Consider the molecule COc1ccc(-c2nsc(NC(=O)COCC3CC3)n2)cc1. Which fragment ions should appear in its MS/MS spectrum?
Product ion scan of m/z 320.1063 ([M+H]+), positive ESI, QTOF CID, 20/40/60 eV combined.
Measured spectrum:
```text
320.107 / 100 "C15H18N3O3S+"
266.060 / 59 "C11H12N3O3S+"
134.060 / 56
208.055 / 45 "C9H10N3OS+"
262.101 / 44 "C13H16N3OS+"
133.053 / 34
166.033 / 34
220.055 / 25 "C10H10N3OS+"
87.026 / 11
```
CCS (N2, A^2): 177.8
